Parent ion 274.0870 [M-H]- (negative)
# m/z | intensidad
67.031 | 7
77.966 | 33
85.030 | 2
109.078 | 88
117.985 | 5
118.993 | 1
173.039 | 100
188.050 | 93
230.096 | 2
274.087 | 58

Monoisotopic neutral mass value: 275.0940
Determine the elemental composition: C10H17N3O4S
Ion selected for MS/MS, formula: C10H16N3O4S-
Which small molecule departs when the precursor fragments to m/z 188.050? C4H6O2
Best-matching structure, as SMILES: c1c(S(=O)(=O)NC(C)(C)C(=O)O)cnn1C(C)C
MS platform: Bruker timsTOF Pro 2
Collision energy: stepped 20/40/60 eV
Collision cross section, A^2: 158.5
